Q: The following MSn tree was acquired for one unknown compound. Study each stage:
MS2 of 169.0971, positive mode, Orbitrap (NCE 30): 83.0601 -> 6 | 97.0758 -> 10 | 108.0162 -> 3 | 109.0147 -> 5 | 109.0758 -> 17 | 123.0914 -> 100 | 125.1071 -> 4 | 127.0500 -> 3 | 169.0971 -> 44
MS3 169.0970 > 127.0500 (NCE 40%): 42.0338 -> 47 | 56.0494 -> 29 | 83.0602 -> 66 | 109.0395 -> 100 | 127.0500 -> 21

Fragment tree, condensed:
C8H13N2O2+ -(C3H6)-> C5H7N2O2+
adduct	[M+H]+
formula	C8H12N2O2
smiles	n1c(C)c(CC(=O)O)c(C)n1C
